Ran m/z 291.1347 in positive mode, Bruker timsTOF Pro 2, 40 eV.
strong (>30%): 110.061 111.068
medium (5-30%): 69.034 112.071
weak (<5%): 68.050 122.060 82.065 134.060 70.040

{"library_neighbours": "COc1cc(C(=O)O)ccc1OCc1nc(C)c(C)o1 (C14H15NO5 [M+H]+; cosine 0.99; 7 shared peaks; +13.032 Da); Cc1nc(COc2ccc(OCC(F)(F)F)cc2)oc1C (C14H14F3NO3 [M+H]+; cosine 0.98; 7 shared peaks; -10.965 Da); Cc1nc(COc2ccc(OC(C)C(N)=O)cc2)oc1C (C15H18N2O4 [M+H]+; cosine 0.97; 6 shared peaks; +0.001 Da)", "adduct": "[M+H]+", "candidate_formulas": "C15H18N2O4 (+2.6 ppm), C18H17F3 (-2.8 ppm), C13H23FN2S2 (-4.3 ppm), C12H22ClF3O2 (+4.8 ppm), C9H20F2N2O6 (-5.2 ppm); 29 CHNOPSFCl formulas within 10 ppm", "formula": "C15H18N2O4", "precursor_ion": "C15H19N2O4+", "fragments": "111.068 C6H9NO+, 110.061 C6H8NO+, 68.050 C4H6N+", "name": "N-{4-[(4,5-dimethyl-1,3-oxazol-2-yl)methoxy]phenyl}-2-methoxyacetamide", "smiles": "COCC(=O)Nc1ccc(OCc2nc(C)c(C)o2)cc1"}
